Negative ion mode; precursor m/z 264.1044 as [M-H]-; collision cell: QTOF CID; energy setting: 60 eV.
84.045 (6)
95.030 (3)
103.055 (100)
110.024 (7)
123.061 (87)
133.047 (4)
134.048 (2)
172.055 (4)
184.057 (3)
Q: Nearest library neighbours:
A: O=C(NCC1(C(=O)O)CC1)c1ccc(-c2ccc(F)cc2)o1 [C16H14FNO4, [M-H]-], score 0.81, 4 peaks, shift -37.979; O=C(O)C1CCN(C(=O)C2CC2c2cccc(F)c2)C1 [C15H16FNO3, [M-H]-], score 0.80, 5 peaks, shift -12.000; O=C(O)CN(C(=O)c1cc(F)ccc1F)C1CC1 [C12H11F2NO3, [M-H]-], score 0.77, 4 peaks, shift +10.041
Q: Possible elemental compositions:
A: C14H16FNO3 (+1.0 ppm), C12H18F3NS (+1.8 ppm), C9H20ClN5S (-4.2 ppm), C7H13F2N7O2 (+6.8 ppm), C14H19NO2S (-7.4 ppm); 16 CHNOPSFCl formulas within 10 ppm
Q: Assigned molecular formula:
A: C14H16FNO3
Q: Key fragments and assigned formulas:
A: 172.055 C11H7FN-; 123.061 C8H8F-; 110.024 C5H4NO2-; 103.055 C8H7-; 84.045 C4H6NO-
Q: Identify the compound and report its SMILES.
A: Cc1cc(F)ccc1CCNC(=O)C1CC1C(=O)O
Q: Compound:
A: 2-{[2-(4-fluoro-2-methylphenyl)ethyl]carbamoyl}cyclopropane-1-carboxylic acid
